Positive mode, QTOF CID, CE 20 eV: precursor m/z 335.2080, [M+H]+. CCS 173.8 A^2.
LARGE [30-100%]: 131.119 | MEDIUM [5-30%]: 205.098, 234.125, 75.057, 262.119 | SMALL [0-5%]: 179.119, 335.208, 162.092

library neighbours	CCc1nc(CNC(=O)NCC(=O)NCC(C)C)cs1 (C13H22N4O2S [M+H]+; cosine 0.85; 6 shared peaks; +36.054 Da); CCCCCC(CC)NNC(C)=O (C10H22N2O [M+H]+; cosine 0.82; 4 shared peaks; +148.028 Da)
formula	C17H26N4O3
precursor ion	C17H27N4O3+
smiles	CC(=O)Nc1ccc(CCNC(=O)NCC(=O)NC(C)(C)C)cc1
